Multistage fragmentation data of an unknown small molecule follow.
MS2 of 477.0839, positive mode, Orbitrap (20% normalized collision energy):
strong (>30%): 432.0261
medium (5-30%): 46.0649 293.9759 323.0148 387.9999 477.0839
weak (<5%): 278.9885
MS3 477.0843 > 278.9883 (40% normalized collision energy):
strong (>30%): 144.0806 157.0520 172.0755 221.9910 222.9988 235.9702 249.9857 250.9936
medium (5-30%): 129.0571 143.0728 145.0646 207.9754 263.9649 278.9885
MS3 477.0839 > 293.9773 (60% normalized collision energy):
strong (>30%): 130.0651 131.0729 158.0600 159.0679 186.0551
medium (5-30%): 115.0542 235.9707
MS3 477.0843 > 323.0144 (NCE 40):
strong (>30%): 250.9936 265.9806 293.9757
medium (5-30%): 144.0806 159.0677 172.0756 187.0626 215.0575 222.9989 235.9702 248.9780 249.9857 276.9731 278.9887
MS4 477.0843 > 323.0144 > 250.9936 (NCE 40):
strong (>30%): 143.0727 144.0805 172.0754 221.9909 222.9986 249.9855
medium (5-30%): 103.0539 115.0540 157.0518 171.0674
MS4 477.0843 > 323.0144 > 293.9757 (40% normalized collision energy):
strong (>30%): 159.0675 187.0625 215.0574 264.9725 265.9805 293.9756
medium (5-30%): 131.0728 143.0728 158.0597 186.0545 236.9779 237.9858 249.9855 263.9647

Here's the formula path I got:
C22H26BrN2O3S+ -(C10H17NS)-> C12H9BrNO3+
ADDUCT: [M+H]+
FORMULA: C22H25BrN2O3S
NAME: Arbidol
SMILES: CCOC(=O)c1c(CSc2ccccc2)n(C)c2cc(Br)c(O)c(CN(C)C)c12
